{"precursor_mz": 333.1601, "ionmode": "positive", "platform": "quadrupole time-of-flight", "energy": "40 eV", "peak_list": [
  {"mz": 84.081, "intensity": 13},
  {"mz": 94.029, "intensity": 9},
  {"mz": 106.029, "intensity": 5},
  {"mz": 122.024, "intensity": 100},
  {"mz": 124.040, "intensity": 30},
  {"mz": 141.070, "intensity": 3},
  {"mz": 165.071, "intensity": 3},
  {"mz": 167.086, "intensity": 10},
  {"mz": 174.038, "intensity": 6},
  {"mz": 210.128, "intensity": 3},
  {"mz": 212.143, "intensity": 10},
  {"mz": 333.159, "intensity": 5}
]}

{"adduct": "[M+H]+", "formula": "C21H20N2O2", "smiles": "c1ccc(C2CCN(C(=O)c3ccc(O)nc3)CC2)c2ccccc12"}
